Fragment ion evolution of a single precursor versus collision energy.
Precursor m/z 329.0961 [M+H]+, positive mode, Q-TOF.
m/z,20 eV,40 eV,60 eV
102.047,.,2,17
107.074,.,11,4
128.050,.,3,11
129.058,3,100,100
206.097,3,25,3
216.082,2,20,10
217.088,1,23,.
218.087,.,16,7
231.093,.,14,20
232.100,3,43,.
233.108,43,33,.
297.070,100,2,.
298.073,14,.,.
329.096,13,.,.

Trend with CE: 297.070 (C16H13N2O2S+) dominant early, 129.058 (C9H7N+) dominant late.
- What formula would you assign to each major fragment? 297.070 C16H13N2O2S+; 129.058 C9H7N+; 128.050 C9H6N+; 107.074 C7H9N+; 102.047 C8H6+
- Formula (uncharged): C17H16N2O3S
- Which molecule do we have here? N-[3-(methoxymethyl)phenyl]quinoline-6-sulfonamide
- Give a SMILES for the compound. COCc1cccc(NS(=O)(=O)c2ccc3ncccc3c2)c1
